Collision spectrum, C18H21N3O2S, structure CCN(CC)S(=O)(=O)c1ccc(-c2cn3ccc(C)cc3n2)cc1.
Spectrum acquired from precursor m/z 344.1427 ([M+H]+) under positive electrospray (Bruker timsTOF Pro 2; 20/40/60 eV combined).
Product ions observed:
strong (>30%): 208.100 [C14H12N2+] 344.143 [C18H22N3O2S+]
medium (5-30%): 92.049 207.092 [C14H11N2+]
weak (<5%): 182.087
Collision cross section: 189.0
